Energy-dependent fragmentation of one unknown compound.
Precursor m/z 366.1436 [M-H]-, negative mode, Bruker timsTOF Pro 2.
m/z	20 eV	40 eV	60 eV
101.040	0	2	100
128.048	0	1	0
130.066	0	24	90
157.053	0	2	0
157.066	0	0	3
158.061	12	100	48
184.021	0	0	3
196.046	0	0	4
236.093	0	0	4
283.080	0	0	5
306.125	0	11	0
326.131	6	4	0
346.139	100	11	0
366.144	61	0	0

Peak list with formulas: 346.139 C18H18F2N3O2-, 306.125 C18H16N3O2-, 158.061 C10H8NO-, 130.066 C9H8N-. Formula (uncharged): C18H20F3N3O2. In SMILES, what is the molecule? Cn1cc(C(=O)NC2CCCN(CC(F)(F)F)C2)c2ccccc2c1=O.
